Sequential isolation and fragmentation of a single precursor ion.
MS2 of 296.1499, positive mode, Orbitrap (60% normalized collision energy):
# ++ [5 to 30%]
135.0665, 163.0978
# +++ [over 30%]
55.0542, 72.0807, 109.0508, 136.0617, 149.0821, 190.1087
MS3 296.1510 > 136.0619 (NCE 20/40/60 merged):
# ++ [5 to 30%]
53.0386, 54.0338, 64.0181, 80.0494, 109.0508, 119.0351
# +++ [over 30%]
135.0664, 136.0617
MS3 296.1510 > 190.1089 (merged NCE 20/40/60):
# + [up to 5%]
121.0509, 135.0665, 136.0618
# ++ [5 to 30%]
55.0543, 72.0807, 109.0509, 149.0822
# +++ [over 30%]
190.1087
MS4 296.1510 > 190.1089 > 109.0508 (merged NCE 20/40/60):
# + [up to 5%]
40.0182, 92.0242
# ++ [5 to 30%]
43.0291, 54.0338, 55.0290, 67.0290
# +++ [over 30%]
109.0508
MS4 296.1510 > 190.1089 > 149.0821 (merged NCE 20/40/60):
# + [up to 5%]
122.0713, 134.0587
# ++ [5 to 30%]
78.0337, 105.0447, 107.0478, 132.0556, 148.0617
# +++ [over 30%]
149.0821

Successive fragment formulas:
C16H18N5O+ -(C11H12O)-> C5H6N5+
C16H18N5O+ -(C7H6O)-> C9H12N5+ -(C2H3N)-> C7H9N4+
Which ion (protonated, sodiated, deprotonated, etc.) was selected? [M+H]+
MolecularFormula: C16H17N5O
Structural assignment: CC1(C)CN(c2ncnc3[nH]ncc23)Cc2ccccc2O1
Identified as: 2,2-dimethyl-4-{1H-pyrazolo[3,4-d]pyrimidin-4-yl}-2,3,4,5-tetrahydro-1,4-benzoxazepine
